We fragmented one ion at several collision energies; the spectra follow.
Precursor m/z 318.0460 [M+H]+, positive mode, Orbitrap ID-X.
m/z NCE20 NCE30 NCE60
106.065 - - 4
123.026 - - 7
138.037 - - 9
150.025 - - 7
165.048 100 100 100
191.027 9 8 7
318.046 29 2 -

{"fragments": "165.048 C8H9N2S+", "formula": "C15H12ClN3OS", "smiles": "Cc1cccc2sc(NC(=O)Nc3ccc(Cl)cc3)nc12", "name": "N-(4-chlorophenyl)-N'-(4-methyl-1,3-benzothiazol-2-yl)urea"}
